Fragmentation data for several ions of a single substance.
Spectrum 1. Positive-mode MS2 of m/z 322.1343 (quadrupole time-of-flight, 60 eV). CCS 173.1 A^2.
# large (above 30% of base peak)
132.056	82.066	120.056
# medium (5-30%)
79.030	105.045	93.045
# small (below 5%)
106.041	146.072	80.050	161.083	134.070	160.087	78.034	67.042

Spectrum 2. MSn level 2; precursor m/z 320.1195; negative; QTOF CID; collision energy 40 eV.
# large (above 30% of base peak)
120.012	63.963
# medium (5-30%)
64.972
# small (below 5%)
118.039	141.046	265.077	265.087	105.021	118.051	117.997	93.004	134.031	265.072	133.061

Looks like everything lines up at 321.1270 from 322.1343 as [M+H]+, 321.1268 from 320.1195 as [M-H]- neutral.
- What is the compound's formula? C14H19N5O2S
- Assign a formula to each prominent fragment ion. from the [M+H]+ precursor, 146.072 C8H8N3+; 132.056 C7H6N3+; 120.056 C6H6N3+; 82.066 C5H8N+; 80.050 C5H6N+
- Report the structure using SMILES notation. O=S(=O)(NC1CC1)C1CCN(Cc2cnc3cnccn23)C1
